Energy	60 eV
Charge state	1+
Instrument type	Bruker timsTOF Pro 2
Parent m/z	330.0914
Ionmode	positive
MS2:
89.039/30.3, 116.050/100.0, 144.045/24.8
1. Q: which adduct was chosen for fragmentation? [M+H]+
2. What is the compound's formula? C16H15N3O3S
3. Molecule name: ethyl 2-{[(indolizin-2-yl)formamido]methyl}-1,3-thiazole-4-carboxylate
4. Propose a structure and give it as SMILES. C(=O)(OCC)c1csc(CNC(=O)c2cc3ccccn3c2)n1
